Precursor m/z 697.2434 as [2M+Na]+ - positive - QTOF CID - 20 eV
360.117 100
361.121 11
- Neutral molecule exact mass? 337.1260
- Molecular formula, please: C16H20FN3O2S
- What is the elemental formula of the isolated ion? C32H40F2N6NaO4S2+
